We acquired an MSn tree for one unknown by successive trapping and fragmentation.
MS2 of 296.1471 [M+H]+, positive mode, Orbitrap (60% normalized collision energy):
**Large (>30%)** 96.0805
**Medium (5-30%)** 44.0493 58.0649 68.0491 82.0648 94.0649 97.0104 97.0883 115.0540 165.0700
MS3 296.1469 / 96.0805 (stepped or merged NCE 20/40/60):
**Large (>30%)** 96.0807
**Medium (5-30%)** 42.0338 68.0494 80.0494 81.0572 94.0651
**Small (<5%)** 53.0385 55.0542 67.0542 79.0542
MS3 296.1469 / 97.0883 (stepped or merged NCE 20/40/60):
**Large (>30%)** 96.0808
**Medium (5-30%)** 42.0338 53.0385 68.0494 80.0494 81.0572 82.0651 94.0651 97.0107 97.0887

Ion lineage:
C19H22NS+, minus C13H12S gives C6H10N+
C19H22NS+, minus C13H11S gives C6H11N+
Formula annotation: C19H21NS. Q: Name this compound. Pizotifen. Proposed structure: CN1CCC(=C2c3ccccc3CCc3sccc32)CC1.
